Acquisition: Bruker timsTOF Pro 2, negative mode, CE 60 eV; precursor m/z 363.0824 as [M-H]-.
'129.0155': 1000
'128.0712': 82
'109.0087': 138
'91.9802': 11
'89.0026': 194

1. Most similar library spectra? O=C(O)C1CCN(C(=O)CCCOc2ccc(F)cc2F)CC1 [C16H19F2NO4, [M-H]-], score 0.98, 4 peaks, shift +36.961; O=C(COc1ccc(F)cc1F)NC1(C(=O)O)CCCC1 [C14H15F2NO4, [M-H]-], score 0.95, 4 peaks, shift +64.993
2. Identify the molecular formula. C14H18F2N2O5S
3. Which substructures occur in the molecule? carboxylic acid; sulfonamide; benzene ring; piperidine; aryl fluoride
4. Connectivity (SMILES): C1CN(S(=O)(=O)NCCOc2ccc(F)cc2F)CCC1C(=O)O
5. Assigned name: 1-{[2-(2,4-difluorophenoxy)ethyl]sulfamoyl}piperidine-4-carboxylic acid
